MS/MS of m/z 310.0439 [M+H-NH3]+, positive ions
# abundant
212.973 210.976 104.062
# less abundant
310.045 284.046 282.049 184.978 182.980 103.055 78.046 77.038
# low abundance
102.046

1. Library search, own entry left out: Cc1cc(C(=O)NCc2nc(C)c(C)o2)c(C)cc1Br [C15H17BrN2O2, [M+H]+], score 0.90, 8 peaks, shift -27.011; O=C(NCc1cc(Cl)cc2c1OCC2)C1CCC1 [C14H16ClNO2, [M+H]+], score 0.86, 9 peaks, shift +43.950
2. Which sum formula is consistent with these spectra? C14H19BrN2O2
3. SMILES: Cc1cc(C(=O)NCC(C)(C)C(N)=O)c(C)cc1Br
4. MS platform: Bruker timsTOF Pro 2
5. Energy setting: 20/40/60 eV combined
6. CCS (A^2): 163.3
